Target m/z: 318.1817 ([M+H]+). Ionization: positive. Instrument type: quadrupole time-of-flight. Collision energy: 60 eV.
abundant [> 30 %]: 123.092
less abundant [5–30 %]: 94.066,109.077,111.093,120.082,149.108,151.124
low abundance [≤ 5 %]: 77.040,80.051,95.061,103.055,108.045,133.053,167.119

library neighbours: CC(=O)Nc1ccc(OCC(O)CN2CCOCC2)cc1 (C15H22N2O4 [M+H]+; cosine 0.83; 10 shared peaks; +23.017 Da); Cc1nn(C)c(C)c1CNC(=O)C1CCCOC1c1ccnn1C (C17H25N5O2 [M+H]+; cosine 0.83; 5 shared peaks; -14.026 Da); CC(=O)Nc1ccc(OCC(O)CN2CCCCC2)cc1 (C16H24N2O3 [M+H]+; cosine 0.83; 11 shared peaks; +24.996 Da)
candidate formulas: C17H23N3O3 (+1.5 ppm), C14H24FN3O4 (-2.1 ppm), C12H24ClN7O (+4.2 ppm); 23 CHNOPSFCl formulas within 10 ppm
formula: C17H23N3O3
fragments: 151.124 C9H15N2+, 123.092 C7H11N2+, 109.077 C6H9N2+
diagnostic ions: 77.040 = phenyl
smiles: CC(=O)Nc1ccc(OCC(O)Cn2nc(C)c(C)c2C)cc1
